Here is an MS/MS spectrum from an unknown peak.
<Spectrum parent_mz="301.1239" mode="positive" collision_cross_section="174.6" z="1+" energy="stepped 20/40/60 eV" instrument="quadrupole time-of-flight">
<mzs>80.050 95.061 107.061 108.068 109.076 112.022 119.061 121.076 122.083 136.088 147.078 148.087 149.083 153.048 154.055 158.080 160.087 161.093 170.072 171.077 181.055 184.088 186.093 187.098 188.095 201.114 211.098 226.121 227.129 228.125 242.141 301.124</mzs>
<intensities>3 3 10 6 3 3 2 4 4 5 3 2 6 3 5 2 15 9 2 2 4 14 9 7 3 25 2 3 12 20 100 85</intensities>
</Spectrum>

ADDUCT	[M+H]+
NEUTRAL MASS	300.1157
PRECURSOR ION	C14H17N6S+
FRAGMENTS	154.055 C7H10N2S+; 149.083 C7H9N4+; 121.076 C7H9N2+; 108.068 C6H8N2+; 107.061 C6H7N2+
FORMULA	C14H16N6S
RDBE	10
SMILES	Cc1cc(C)n2nc(Sc3nc(C)nc(C)c3C)nc2n1
